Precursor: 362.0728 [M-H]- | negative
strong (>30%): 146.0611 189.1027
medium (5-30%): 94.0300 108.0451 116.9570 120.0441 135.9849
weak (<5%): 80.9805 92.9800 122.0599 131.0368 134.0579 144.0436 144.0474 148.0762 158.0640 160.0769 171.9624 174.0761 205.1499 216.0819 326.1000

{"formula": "C17H18ClN3O2S", "smiles": "O=C(NCc1ccc(Cl)s1)N1CC2CC(C1)c1cccc(=O)n1C2", "instrument": "Bruker timsTOF Pro 2", "collision_energy": "40 eV", "ccs": "185.2"}
